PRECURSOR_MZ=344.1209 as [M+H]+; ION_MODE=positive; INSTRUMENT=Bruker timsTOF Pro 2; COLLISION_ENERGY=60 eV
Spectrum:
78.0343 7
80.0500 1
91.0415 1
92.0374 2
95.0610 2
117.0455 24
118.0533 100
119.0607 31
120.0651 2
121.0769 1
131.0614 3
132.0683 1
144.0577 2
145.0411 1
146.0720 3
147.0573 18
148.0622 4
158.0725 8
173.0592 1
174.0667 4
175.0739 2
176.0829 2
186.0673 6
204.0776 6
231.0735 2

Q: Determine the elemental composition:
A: C18H15F2N3O2
Q: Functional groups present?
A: amide, alcohol, benzene ring, pyridine, pyrrolidine, imidazole, aryl fluoride
Q: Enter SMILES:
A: O=C(c1ccc2nccn2c1)N1CC(O)CC1c1ccc(F)c(F)c1
Q: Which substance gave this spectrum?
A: 5-(3,4-difluorophenyl)-1-{imidazo[1,2-a]pyridine-6-carbonyl}pyrrolidin-3-ol
